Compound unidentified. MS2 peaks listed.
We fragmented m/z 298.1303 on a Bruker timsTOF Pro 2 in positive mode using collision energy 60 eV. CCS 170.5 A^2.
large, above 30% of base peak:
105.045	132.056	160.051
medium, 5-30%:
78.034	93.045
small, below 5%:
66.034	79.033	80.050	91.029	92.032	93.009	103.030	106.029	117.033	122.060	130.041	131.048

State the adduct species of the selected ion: [M+H]+. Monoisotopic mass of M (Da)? 297.1226. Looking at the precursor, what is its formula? C15H16N5O2+. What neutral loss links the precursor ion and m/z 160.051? C7H10N2O. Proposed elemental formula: C15H15N5O2. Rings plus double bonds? 11. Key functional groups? amide, methoxy, pyridine, pyrazole, pyrimidine. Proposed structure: COc1ccnc(CNC(=O)c2cnn3ccc(C)nc23)c1.
